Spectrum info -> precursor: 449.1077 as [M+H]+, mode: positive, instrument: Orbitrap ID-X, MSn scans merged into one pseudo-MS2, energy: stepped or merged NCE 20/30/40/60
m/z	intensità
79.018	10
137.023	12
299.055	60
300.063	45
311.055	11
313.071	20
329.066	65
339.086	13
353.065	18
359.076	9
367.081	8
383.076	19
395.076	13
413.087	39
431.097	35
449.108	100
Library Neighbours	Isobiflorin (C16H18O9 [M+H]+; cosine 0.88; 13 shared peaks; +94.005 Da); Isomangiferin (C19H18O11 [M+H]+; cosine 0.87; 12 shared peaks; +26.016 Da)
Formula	C21H20O11
Fragments	329.066 C17H13O7+, 300.063 C16H12O6+, 299.055 C16H11O6+
Class	Flavonoid glycosides
Np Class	Shikimates and Phenylpropanoids; Flavonoids
Smiles	O=c1cc(-c2ccc(O)c(O)c2)oc2c(C3OC(CO)C(O)C(O)C3O)c(O)cc(O)c12
Name	Orientin
Reported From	Passiflora incarnata, Vitex polygama, Trollius chinensis and others
